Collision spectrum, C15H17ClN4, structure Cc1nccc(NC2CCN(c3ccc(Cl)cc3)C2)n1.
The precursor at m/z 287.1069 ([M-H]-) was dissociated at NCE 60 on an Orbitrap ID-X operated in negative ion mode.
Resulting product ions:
108.056(999) "C5H6N3-"; 107.061(112) "C6H7N2-"; 67.030(203)
